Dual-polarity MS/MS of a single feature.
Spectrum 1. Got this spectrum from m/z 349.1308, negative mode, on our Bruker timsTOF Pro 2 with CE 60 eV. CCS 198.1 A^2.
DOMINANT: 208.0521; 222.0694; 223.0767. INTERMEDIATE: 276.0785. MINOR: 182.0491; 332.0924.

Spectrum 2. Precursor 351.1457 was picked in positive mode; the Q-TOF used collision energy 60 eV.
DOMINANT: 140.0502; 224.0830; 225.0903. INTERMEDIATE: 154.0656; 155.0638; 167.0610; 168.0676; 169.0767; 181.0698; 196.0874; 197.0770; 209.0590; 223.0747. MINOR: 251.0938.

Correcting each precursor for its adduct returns 350.1381 from 349.1308 as [M-H]-; 350.1384 from 351.1457 as [M+H]+.
Write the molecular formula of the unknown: C19H18N4O3. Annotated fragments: from the [M+H]+ precursor, 251.0938 C14H11N4O+, 224.0830 C13H10N3O+, 196.0874 C12H10N3+, 154.0656 C11H8N+, 140.0502 C10H6N+. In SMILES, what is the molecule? Cn1c(=O)[nH]c2ncc(-c3cccc(C(=O)NC4C5COCC54)c3)cc21.
